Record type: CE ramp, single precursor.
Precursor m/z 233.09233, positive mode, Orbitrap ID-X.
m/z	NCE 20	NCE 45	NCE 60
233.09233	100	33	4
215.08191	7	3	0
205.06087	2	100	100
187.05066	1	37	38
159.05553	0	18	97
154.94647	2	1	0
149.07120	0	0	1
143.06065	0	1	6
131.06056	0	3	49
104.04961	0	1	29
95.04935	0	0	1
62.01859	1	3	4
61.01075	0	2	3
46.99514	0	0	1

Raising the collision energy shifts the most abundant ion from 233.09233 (C12H13N2O3+) to 205.06087 (C10H9N2O3+).
Precursor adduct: [M+H]+
Fragmentation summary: 205.06087 C10H9N2O3+; 187.05066 C10H7N2O2+; 159.05553 C9H7N2O+; 131.06056 C8H7N2+
Empirical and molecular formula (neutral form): C12H12N2O3
Compound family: Naphthyridines
NP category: Alkaloids; Nicotinic acid alkaloids; Pyridine alkaloids
Which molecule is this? nalidixic acid
Suggested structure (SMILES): CCn1cc(C(=O)O)c(=O)c2ccc(C)nc21
